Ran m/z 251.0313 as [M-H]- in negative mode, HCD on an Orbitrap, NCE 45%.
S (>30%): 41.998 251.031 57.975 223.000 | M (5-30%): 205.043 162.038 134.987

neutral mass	252.0391
diagnostic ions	41.998 = cyanate
formula	C11H12N2OS2
rdbe	7
name	2-(methylsulfanyl)-5,6,7,8-tetrahydro[1]benzothieno[2,3-d]pyrimidin-4(3H)-one
smiles	CSc1nc2sc3c(c2c(=O)[nH]1)CCCC3
